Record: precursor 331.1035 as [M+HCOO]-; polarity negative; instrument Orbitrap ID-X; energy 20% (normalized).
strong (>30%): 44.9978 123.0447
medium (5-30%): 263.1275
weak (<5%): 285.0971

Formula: C13H18O7
Smiles: c1ccc(CO)c(OC2OC(CO)C(O)C(O)C2O)c1
Name: salicin
